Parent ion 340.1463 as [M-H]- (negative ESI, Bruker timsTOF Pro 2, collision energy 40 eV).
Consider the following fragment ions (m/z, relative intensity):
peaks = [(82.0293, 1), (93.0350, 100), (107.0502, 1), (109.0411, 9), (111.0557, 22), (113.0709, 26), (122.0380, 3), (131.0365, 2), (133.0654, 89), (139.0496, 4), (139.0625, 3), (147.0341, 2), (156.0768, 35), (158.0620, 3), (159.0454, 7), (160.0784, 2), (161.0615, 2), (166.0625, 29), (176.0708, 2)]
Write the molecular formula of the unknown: C16H21F2N3O3
Write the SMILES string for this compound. FC(F)Oc1ccccc1C(CC)NC(=O)N1CCN(C)C(=O)C1
Identified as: N-{1-[2-(difluoromethoxy)phenyl]propyl}-4-methyl-3-oxopiperazine-1-carboxamide
